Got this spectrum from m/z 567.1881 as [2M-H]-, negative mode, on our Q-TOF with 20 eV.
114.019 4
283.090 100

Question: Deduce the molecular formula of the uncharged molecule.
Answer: C13H14F2N2O3
Question: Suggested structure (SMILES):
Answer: C1Cc2c(F)cc(F)cc2CN1C(=O)NCCC(=O)O
